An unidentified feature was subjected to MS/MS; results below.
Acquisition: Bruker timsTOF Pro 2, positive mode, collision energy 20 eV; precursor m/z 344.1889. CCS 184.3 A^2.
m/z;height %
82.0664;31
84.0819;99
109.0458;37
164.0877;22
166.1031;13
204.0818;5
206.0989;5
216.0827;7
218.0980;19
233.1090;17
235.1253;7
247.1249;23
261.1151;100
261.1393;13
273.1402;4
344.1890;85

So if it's [M+H]+, the molecule itself is 344.1889 - 1.0073 = 343.1816 Da.
We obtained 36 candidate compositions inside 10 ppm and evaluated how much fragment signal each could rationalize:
C17H29NO4S -0.3 ppm, 75%
C18H22FN5O +2.3 ppm, 88%
C11H30N5O3PS +2.7 ppm, 82%
C10H26FN7O3S +4.2 ppm, 74%
The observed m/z 109.0458 matches C7H6F+, which is contained in C18H22FN5O and absent from C11H30N5O3PS.
Record: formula C18H22FN5O; mass accuracy +2.3 ppm; RDBE 10; chosen by fragment support.
Fragments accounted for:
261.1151 C13H14FN4O+, loss of C5H9N
166.1031 C10H13FN+, loss of C8H10N4O
164.0877 C10H11FN+, loss of C8H12N4O
109.0458 C7H6F+, loss of C11H17N5O; fluorobenzyl
84.0819 C5H10N+, loss of C13H13FN4O; tetrahydropyridinium (piperidine type)
82.0664 C5H8N+, loss of C13H15FN4O
Proposed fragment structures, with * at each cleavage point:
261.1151 *n1cc(C(=O)N(Cc2ccccc2F)C2CC2)nn1
166.1031 *N(Cc1ccccc1F)C1CC1
164.0877 *N(Cc1ccccc1F)C1CC1
109.0458 *Cc1ccccc1F
The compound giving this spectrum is N-cyclopropyl-N-[(2-fluorophenyl)methyl]-1-(piperidin-4-yl)-1H-1,2,3-triazole-4-carboxamide, C18H22FN5O, SMILES O=C(c1cn(C2CCNCC2)nn1)N(Cc1ccccc1F)C1CC1.
